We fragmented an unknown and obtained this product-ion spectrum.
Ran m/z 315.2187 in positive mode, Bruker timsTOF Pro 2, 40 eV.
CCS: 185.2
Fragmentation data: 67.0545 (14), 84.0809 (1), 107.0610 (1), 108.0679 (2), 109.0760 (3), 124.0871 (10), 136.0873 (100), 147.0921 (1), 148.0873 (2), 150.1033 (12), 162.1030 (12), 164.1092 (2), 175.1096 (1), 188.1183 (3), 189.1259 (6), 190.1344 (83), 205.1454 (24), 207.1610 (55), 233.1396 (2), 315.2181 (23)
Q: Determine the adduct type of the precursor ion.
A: [M+H]+
Q: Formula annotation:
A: C18H26N4O
Q: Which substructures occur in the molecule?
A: amide; piperidine; pyrimidine
Q: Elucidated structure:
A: CCc1cc(N2CCC(NC(=O)CC3C=CCC3)CC2)ncn1
Q: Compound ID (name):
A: 2-(cyclopent-2-en-1-yl)-N-[1-(6-ethylpyrimidin-4-yl)piperidin-4-yl]acetamide
